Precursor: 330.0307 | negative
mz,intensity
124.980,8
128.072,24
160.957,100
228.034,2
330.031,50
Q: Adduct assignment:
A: [M-H]-
Q: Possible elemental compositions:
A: C14H15Cl2NO4 (+0.5 ppm), C12H20Cl2FNS2 (-5.6 ppm), C19H4F3N3 (+6.8 ppm), C10H11Cl2N7O2 (+8.6 ppm); 89 CHNOPSFCl formulas within 10 ppm
Q: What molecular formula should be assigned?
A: C14H15Cl2NO4
Q: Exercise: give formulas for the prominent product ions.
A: 160.957 C6H3Cl2O-; 128.072 C6H10NO2-; 124.980 C6H2ClO-
Q: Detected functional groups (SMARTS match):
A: carboxylic acid; amide; benzene ring; piperidine; aryl chloride
Q: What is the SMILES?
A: O=C(O)C1CCN(C(=O)COc2cc(Cl)cc(Cl)c2)CC1
Q: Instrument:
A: Bruker timsTOF Pro 2
Q: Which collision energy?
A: 20/40/60 eV combined
Q: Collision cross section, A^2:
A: 181.8
